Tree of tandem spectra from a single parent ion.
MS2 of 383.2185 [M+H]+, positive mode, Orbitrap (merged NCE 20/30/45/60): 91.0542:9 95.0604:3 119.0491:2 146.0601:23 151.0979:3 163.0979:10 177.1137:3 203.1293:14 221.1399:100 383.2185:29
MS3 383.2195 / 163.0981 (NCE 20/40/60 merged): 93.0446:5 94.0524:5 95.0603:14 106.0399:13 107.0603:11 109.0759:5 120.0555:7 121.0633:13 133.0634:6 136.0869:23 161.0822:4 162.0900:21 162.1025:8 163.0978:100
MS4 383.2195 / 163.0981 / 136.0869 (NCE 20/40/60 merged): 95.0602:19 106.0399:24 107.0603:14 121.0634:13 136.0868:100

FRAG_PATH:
C20H27N6O2+, minus C12H16N2O2 gives C8H11N4+, minus CHN gives C7H10N3+
- what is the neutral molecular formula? C20H26N6O2
- SMILES: COc1ccc(CNCC2CC(O)CN2c2cc(N(C)C)ncn2)cc1C#N
